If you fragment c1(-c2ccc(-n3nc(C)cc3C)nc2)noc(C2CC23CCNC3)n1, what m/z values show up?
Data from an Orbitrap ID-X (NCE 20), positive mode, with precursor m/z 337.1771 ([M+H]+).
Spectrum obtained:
Mass | norm. int. | Ion
---: | ---: | ---:
55.0178 | 4 | 
68.0494 | 7 | C4H6N+
70.0650 | 18 | C4H8N+
124.0757 | 18 | 
214.1089 | 100 | C11H12N5+
268.1196 | 6 | C14H14N5O+
337.1767 | 51 | C18H21N6O+
